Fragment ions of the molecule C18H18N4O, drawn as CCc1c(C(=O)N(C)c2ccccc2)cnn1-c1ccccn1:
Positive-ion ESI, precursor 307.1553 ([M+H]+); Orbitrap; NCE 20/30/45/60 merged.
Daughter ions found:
• 307.1549 / 100
• 200.0816 / 94
• 134.0597 / 35
• 145.0756 / 26
• 106.0647 / 25
• 96.0440 / 17
• 172.0867 / 16
• 155.0600 / 11
• 91.0538 / 11
• 131.0600 / 6
• 176.0704 / 4
• 157.0631 / 4
• 95.0487 / 3
• 133.0757 / 3
• 144.0805 / 3
• 173.0710 / 3
